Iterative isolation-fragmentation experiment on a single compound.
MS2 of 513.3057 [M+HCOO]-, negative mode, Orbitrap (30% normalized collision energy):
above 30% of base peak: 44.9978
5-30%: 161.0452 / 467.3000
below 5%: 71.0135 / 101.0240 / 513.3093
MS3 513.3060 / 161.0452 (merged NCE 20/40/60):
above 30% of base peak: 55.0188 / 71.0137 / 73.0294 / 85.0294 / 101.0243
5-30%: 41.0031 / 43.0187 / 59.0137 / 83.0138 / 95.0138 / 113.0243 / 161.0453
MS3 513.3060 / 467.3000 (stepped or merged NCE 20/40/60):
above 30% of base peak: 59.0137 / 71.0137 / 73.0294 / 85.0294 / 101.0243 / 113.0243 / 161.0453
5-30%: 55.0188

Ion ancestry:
C27H45O9-, minus C21H36O4 gives C6H9O5-
C27H45O9-, minus CH2O2 gives C26H43O7-
1. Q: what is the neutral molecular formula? C26H44O7
2. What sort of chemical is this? Terpene glycosides
3. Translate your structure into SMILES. CC1(O)CC23CCC4C(C)(C)C(OC5OC(CO)C(O)C(O)C5O)CCC4(C)C2CCC1C3
